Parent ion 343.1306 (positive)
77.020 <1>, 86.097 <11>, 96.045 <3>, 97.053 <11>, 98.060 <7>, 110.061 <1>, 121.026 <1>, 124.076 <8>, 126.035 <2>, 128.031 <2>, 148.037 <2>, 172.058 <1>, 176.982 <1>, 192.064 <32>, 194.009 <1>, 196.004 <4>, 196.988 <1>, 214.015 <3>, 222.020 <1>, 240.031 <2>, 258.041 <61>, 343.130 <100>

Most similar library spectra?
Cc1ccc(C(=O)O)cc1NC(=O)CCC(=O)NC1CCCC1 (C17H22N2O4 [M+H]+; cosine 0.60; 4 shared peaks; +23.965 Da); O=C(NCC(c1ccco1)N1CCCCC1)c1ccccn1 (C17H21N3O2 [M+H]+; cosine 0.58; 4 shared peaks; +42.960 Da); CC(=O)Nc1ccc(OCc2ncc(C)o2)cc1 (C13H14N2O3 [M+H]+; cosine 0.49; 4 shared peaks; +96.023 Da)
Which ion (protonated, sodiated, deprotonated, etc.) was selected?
[M+H]+
Anyone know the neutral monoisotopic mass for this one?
342.1225
So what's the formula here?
C13H21F3N2O3S
What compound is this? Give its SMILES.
O=C(NCCN(CC)C1CC1)C1CS(=O)(=O)CC1C(F)(F)F
MS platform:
Bruker timsTOF Pro 2
Which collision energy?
20/40/60 eV combined
CCS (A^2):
169.9
